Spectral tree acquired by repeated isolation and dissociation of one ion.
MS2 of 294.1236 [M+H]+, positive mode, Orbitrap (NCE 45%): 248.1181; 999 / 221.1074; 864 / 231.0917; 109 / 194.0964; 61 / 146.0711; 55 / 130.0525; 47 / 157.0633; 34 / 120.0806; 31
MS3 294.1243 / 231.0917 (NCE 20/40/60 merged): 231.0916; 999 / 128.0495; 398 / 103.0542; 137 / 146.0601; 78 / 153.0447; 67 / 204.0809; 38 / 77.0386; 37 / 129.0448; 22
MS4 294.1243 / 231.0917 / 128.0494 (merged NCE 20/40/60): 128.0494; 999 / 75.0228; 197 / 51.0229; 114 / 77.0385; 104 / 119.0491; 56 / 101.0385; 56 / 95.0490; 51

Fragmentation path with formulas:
C17H16N3O2+, minus CH5NO2 gives C16H11N2+, minus C7H5N gives C9H6N+
Q: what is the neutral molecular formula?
C17H15N3O2
Q: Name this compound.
3-phenyl-2-[(quinazolin-4-yl)amino]propanoicacid
Output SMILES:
O=C(O)C(Cc1ccccc1)Nc1ncnc2ccccc12
